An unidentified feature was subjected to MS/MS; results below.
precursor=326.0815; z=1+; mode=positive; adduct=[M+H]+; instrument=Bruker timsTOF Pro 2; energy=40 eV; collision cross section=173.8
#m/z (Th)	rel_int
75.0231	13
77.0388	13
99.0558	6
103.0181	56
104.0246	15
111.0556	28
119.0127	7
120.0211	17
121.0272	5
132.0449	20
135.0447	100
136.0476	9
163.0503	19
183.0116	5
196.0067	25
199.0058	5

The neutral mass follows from [M+H]+ as 326.0815 - 1.0073 = 325.0742 Da.
10 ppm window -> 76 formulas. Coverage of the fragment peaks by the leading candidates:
C14H11N7OS -1.1 ppm, 100%
C11H9F2N7O3 +2.2 ppm, 100%
C13H15N3O5S +3.0 ppm, 100%
C14H11N7OS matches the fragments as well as C13H15N3O5S; still, the formula is C13H15N3O5S (+3.0 ppm, RDBE 8).
Product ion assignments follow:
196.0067 C8H6NO3S+, loss of C5H10N2O2
135.0447 C8H7O2+, loss of C5H9N3O3S
111.0556 C5H7N2O+, loss of C8H9NO4S
103.0181 C7H3O+, loss of C6H13N3O4S
77.0388 C6H5+, loss of C7H11N3O5S; phenyl
Substructures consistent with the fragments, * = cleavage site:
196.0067 *CNS(=O)(=O)c1ccc(C(*)=O)cc1
135.0447 *c1ccc(C(=O)OC)cc1
111.0556 *CCc1nc(C)no1
103.0181 *C(=O)c1ccc(*)cc1
All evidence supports C13H15N3O5S with the connectivity COC(=O)c1ccc(S(=O)(=O)NCCc2nc(C)no2)cc1.
